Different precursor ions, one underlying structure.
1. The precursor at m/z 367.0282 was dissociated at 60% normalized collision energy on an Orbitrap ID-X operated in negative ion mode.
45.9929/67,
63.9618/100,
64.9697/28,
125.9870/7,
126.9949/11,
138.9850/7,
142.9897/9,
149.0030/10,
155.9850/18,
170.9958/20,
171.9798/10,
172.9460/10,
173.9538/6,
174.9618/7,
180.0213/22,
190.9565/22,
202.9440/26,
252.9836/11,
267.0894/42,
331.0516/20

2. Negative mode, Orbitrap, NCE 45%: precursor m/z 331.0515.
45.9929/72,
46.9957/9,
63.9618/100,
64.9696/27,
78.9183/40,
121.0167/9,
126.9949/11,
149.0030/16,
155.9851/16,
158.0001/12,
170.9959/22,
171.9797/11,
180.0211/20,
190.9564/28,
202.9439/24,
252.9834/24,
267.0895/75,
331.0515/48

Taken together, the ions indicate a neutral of 332.0588 from 367.0282 as [M+Cl]-; 332.0588 from 331.0515 as [M-H]-.
Neutral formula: C13H17ClN2O4S. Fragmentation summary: from the [M-H]- precursor, 252.9834 C10H6ClN2O2S-; 202.9439 C6H2ClNO3S-; 64.9696 HO2S-; 63.9618 O2S-; 45.9929 NO2-. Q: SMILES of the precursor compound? CC1CCC(NS(=O)(=O)c2ccc(Cl)c([N+](=O)[O-])c2)CC1.
